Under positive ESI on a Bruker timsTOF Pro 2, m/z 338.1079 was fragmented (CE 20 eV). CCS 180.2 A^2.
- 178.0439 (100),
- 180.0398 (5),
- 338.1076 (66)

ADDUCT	[M+H]+
FORMULA	C17H15N5OS
PRECURSOR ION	C17H16N5OS+
FRAGMENTS	178.0439 C8H8N3S+
SMILES	Cc1ccc2ncn(Cc3csc(-c4cnn(C)c4)n3)c(=O)c2c1
